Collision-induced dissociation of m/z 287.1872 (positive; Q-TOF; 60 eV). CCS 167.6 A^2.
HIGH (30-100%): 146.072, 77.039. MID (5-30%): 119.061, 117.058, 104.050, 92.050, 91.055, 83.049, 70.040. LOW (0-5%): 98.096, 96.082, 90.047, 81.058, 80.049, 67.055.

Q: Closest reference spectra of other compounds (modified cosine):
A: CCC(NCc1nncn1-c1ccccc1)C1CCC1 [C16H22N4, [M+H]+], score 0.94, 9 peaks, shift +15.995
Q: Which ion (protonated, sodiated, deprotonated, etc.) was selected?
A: [M+H]+
Q: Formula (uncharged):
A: C16H22N4O
Q: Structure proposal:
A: CCOC1CC(CNCc2nncn2-c2ccccc2)C1
